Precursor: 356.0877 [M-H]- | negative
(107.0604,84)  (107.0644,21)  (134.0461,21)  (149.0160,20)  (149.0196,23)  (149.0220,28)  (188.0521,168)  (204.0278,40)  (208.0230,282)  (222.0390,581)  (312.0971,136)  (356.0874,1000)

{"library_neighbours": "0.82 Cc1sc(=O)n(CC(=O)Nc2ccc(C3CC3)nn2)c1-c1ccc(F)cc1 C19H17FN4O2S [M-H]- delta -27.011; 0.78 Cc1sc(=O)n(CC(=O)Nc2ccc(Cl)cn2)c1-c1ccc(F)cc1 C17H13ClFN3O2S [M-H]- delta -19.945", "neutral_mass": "357.0947", "formula": "C18H16FN3O2S", "precursor_ion": "C18H15FN3O2S-", "rdbe": "12", "groups": "amide; benzene ring; pyridine; thiazole; aryl fluoride", "smiles": "Cc1cccnc1NC(=O)Cn1c(-c2ccc(F)cc2)c(C)sc1=O", "name": "2-[4-(4-fluorophenyl)-5-methyl-2-oxo-2,3-dihydro-1,3-thiazol-3-yl]-N-(3-methylpyridin-2-yl)acetamide", "instrument": "Bruker timsTOF Pro 2", "collision_energy": "20/40/60 eV combined", "ccs": "182.1"}
